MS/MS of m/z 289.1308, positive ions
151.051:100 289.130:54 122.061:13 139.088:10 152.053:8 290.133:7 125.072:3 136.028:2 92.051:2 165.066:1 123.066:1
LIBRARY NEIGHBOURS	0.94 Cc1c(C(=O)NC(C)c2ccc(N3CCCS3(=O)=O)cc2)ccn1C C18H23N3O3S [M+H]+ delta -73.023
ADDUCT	[M+H]+
NEUTRAL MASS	288.1222
FORMULA	C14H16N4O3
PRECURSOR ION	C14H17N4O3+
SMILES	COc1ccc(NC(=O)NCc2cccnc2OC)cn1
NAME	3-(6-methoxypyridin-3-yl)-1-[(2-methoxypyridin-3-yl)methyl]urea
INSTRUMENT	Bruker timsTOF Pro 2
COLLISION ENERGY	20 eV
